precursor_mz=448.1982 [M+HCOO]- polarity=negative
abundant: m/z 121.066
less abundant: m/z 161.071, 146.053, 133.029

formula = C23H25N5O2
smiles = C(O)(COc1cc(C)ccc1C)Cn1cnc2c(NCc3ccccc3)ncnc21
name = 1-[6-(benzylamino)-9H-purin-9-yl]-3-(2,5-dimethylphenoxy)propan-2-ol
instrument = Bruker timsTOF Pro 2
collision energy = 60 eV
ccs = 217.2
